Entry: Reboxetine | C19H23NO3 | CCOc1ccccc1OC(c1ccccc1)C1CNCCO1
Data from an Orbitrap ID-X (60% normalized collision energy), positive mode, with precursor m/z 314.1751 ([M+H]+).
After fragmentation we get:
[44.049,3] <C2H6N+>
[56.049,60] <C3H6N+>
[57.057,3] <C3H7N+>
[72.044,5] <C3H6NO+>
[85.052,41] <C4H7NO+>
[91.054,100] <C7H7+>
[98.060,3] <C5H8NO+>
[105.070,5] <C8H9+>
[117.070,3] <C9H9+>
[130.065,6] <C9H8N+>
[131.073,5] <C9H9N+>
